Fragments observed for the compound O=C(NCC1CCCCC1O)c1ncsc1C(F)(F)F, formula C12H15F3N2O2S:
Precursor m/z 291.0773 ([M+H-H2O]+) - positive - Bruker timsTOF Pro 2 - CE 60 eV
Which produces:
   Ion m/z      I [%]
   67.0540         15
   68.9947          7
   79.0541          3
   93.0706          5
   95.0862         11
  124.9671         34
  136.9813          7
  151.9782        100
  152.9646          3
  153.9735          4
  179.9729         90
CCS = 152.9
